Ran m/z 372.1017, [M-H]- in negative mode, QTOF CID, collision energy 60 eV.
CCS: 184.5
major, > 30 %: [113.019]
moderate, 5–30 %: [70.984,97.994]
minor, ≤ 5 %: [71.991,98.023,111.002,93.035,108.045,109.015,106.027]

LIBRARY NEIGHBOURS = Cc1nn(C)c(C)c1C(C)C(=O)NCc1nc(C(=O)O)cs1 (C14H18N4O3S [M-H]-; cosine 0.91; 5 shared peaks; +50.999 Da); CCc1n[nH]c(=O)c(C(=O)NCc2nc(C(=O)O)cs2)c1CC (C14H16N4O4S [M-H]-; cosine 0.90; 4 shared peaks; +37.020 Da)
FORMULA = C18H19N3O4S
FRAGMENTS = 113.019 C4H5N2S-
SMILES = CC(c1ccccc1)N1CC(C(=O)NCc2nc(C(=O)O)cs2)CC1=O
